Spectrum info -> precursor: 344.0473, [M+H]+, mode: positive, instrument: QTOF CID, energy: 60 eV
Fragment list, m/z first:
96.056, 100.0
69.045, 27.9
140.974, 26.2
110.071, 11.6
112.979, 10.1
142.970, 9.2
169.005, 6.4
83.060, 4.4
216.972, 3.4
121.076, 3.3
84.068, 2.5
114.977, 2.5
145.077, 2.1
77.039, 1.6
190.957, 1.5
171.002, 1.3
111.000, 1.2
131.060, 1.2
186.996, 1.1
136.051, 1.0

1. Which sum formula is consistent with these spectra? C13H14ClN3O4S
2. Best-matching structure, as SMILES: O1CCOc2cc(Cl)c(S(=O)(=O)Nc3cnn(CC)c3)cc21
3. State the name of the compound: 7-chloro-N-(1-ethyl-1H-pyrazol-4-yl)-2,3-dihydro-1,4-benzodioxine-6-sulfonamide
